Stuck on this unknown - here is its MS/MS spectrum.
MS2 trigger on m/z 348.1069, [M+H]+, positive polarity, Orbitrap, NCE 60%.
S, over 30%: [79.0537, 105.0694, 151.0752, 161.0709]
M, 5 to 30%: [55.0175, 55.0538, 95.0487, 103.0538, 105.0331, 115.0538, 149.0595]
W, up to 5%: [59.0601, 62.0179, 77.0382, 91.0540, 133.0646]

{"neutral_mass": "347.1003", "precursor_ion": "C15H20F2NO4S+", "fragments": "105.0694 C8H9+, 105.0331 C7H5O+, 103.0538 C8H7+, 95.0487 C6H7O+, 79.0537 C6H7+", "diagnostic_ions": "91.0540 = benzyl/tropylium; 77.0382 = phenyl", "formula": "C15H19F2NO4S", "rdbe": "6", "groups": "sulfonamide, benzene ring, morpholine", "smiles": "O=S(=O)(c1ccc2c(c1)CCCO2)N1CCOCC1CC(F)F"}
